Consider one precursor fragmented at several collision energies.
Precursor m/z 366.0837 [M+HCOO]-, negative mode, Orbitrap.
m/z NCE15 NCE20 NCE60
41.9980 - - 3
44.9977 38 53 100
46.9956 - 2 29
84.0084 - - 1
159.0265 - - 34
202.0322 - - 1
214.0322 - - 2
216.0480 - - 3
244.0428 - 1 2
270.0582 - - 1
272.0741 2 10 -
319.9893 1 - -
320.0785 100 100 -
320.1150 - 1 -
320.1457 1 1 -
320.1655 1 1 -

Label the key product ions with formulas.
320.0785 C16H18NO2S2-, 46.9956 CH3S-
Which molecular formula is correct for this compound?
C16H19NO2S2
Can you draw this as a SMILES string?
CSCCC(O)CNC(=O)c1ccc(-c2ccsc2)cc1
